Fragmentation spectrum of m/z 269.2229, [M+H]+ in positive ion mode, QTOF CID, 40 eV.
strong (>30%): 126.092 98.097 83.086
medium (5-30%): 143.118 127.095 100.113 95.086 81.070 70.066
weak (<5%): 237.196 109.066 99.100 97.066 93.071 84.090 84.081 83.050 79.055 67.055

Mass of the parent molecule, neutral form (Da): 268.2151. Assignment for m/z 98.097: C6H12N+. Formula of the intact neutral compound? C15H28N2O2. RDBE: 3. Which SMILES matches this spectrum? COCCC1(CNC(=O)N2CCCCCC2)CCC1.
